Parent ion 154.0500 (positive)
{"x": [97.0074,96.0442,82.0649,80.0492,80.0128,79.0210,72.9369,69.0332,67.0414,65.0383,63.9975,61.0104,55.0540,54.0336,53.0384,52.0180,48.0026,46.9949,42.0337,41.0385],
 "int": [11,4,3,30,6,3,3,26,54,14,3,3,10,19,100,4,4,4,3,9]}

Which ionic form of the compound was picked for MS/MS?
[M+H]+
Formula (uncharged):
C7H7NO3
Annotated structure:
O=C(O)c1ncc(C2CC2)o1
Proposed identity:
5-Cyclopropyloxazole-2-carboxylic acid
Instrument:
Orbitrap ID-X
Collision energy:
NCE 60
